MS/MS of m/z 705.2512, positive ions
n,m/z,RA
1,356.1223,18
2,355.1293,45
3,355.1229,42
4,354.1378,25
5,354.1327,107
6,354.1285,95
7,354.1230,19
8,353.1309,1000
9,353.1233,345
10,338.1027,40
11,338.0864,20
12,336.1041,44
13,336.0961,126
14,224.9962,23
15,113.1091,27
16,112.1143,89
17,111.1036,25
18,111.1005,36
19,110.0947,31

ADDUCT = [2M+H]+
NEUTRAL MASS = 352.1205
FORMULA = C15H20N4O4S
FRAGMENTS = 112.1143 C7H14N+
SMILES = O=c1[nH]c(=O)c2cc(S(=O)(=O)NCCC3CCCNC3)ccc2[nH]1
INSTRUMENT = Bruker timsTOF Pro 2
COLLISION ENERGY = 60 eV
CCS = 254.1
